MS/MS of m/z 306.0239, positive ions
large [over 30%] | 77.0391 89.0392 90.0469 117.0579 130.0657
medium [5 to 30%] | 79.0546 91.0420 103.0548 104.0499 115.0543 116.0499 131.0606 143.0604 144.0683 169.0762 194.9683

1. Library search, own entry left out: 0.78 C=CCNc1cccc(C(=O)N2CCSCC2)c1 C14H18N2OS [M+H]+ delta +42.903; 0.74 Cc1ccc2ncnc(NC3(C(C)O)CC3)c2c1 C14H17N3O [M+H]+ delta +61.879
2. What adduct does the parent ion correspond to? [M+H]+
3. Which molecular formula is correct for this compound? C13H12BrN3O
4. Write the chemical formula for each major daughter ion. 130.0657 C9H8N+; 90.0469 C7H6+; 77.0391 C6H5+
5. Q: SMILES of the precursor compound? C=CCNc1cccc(Oc2ncc(Br)cn2)c1
6. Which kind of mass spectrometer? Bruker timsTOF Pro 2
7. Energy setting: 60 eV
8. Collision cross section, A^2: 162.3
